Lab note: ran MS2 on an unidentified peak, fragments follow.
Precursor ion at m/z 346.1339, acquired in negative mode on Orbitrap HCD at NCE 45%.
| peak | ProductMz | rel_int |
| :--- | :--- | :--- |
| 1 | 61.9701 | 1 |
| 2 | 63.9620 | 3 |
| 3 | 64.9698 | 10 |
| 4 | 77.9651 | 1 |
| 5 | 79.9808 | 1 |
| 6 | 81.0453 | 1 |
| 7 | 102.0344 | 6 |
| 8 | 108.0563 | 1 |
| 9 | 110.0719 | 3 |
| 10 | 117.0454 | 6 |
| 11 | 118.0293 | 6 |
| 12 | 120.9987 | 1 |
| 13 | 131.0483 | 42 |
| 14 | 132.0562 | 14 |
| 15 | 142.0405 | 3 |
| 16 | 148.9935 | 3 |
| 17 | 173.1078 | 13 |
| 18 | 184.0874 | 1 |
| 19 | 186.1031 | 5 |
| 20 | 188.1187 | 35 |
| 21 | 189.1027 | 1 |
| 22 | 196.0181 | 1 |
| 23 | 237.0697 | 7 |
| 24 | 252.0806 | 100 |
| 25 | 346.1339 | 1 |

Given [M-H]-, one obtains M = 346.1339 + 1.0073 = 347.1412 Da.
Q: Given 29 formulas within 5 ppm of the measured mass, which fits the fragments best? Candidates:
C16H21N5O2S -1.2 ppm, 100%
C14H15F2N9 -1.9 ppm, 90%
C24H17N3 -3.1 ppm, 90%
C13H22FN5O3S -4.5 ppm, 98%
Of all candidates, C16H21N5O2S explains the product ions best (-1.2 ppm, RDBE 9).
Main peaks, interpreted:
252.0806 C11H14N3O2S-, loss of C5H6N2
237.0697 C11H13N2O2S-, loss of C5H7N3
173.1078 C11H13N2-, loss of C5H7N3O2S
117.0454 C7H5N2-, loss of C9H15N3O2S
102.0344 C7H4N-, loss of C9H16N4O2S
64.9698 HO2S-, loss of C16H19N5
63.9620 O2S-, loss of C16H20N5
We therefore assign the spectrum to CCCCNc1cc(C#N)ccc1S(=O)(=O)NCCc1cn[nH]c1, a compound of formula C16H21N5O2S.
